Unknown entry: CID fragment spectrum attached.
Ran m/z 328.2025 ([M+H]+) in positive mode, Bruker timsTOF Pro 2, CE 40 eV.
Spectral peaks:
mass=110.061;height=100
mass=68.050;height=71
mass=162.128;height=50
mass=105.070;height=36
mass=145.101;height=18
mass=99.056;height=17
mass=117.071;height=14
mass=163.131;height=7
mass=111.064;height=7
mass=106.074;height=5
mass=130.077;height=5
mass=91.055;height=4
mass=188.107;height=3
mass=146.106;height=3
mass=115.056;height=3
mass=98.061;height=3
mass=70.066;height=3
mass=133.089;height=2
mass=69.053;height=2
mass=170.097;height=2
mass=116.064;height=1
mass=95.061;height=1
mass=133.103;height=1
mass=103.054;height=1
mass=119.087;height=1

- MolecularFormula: C19H25N3O2
- Suggested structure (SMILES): Cc1ccccc1C1(CNC(=O)N(C)Cc2c(C)noc2C)CC1
